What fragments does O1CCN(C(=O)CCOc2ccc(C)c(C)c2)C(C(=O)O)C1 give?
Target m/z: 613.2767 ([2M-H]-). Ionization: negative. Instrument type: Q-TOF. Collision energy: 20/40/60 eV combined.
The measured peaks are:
peak_list = [(71.0152,22.8,"C3H3O2-"),(121.0665,46.4,"C8H9O-"),(184.0622,82.9,"C8H10NO4-"),(306.1355,100.0,"C16H20NO5-")]
CCS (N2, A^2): 238.8
